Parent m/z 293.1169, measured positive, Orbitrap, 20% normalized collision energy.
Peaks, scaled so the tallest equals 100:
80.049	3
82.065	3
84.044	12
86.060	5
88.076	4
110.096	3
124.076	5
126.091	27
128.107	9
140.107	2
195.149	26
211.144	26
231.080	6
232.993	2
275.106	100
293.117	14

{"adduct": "[M+H]+", "fragments": "275.106 C11H19N2O4S+, 231.080 C9H15N2O3S+, 128.107 C7H14NO+, 126.091 C7H12NO+, 84.044 C4H6NO+", "neutral_losses": "H2O (water) to 275.106", "formula": "C11H20N2O5S", "groups": "carboxylic acid, sulfonamide, morpholine, pyrrolidine", "smiles": "O=C(O)CCC1CCN(S(=O)(=O)N2CCOCC2)C1"}
